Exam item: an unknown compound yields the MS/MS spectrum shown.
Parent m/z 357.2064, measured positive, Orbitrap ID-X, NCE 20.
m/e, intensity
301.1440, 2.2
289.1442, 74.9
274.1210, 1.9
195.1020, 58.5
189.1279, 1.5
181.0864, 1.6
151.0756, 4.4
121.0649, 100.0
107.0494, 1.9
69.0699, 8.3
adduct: [M+H]+
fragments: 289.1442 C17H21O4+; 195.1020 C11H15O3+; 121.0649 C8H9O+
diagnostic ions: 121.0649 = methoxybenzyl, 69.0699 = prenyl cation
formula: C22H28O4
smiles: COc1cc(CCc2ccc(OCC=C(C)C)cc2)cc(OC)c1OC
